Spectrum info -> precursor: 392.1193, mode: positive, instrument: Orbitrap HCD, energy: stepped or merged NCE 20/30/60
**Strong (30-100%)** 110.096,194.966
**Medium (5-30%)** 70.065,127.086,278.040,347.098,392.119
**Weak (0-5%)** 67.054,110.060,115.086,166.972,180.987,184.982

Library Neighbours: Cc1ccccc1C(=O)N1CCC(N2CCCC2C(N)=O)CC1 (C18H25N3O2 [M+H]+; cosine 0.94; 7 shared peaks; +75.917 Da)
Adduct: [M+H]+
Candidate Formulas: C19H22ClN3O2S (-0.3 ppm), C13H17F3N7O2P (-3.4 ppm), C20H23ClNO3P (+4.1 ppm), C16H20ClF6NO (-4.4 ppm); 73 CHNOPSFCl formulas within 5 ppm
Formula: C19H22ClN3O2S
Fragments: 347.098 C18H20ClN2OS+; 194.966 C9H4ClOS+; 110.096 C7H12N+
Diagnostic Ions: 70.065 = pyrrolinium (proline/pyrrolidine immonium)
Groups: amide, tertiary amine, benzene ring, piperidine, pyrrolidine, thiophene, aryl chloride
Smiles: NC(=O)C1CCCN1C1CCN(C(=O)c2cc3c(Cl)cccc3s2)CC1
